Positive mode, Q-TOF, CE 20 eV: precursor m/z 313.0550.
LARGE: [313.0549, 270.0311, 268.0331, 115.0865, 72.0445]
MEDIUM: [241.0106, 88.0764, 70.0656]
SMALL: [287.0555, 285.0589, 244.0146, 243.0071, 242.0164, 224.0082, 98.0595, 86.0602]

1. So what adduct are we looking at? [M+H]+
2. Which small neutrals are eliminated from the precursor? CO (carbon monoxide) to 285.0589, CH3NO (formamide (or NH3 + CO)) to 268.0331
3. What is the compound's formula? C13H17BrN2O2
4. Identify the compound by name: 2-[2-(2-bromophenyl)morpholin-4-yl]propanamide
5. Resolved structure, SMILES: CC(C(N)=O)N1CCOC(c2ccccc2Br)C1
